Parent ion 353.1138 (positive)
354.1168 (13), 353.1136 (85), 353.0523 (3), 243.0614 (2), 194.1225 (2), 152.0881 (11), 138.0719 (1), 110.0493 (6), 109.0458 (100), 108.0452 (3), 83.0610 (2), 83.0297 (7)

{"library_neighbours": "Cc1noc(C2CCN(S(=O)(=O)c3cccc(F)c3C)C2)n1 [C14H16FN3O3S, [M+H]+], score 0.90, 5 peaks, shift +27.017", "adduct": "[M+H]+", "neutral_mass": "352.1057", "candidate_formulas": "C17H18F2N2O2S (+2.3 ppm), C12H21FN4O3S2 (+7.4 ppm), C14H14F2N6O3 (-8.6 ppm), C11H17FN4O8 (+9.9 ppm); 107 CHNOPSFCl formulas within 10 ppm", "formula": "C17H18F2N2O2S", "smiles": "O=S(=O)(c1cccc(F)c1)N1CCN(Cc2ccccc2F)CC1", "instrument": "Bruker timsTOF Pro 2", "collision_energy": "20/40/60 eV combined", "ccs": "178.7"}
